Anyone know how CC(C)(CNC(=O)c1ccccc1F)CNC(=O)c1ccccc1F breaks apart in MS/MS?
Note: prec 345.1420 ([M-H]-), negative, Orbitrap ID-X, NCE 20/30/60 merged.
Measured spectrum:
High (above 30% of base peak)	41.9982 95.0300 345.1418
Mid (5-30%)	75.0239 249.1040
